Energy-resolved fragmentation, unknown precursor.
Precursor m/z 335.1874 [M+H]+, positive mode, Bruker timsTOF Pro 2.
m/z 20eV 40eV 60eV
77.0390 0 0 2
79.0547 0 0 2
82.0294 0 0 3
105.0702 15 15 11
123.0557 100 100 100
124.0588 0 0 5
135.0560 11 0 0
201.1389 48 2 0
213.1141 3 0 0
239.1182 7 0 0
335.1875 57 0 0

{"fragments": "135.0560 C7H7N2O+, 123.0557 C6H7N2O+, 105.0702 C8H9+", "formula": "C20H22N4O", "smiles": "Cc1cccc(CN(Cc2ccccn2)C(=O)c2cnn(C)c2C)c1"}
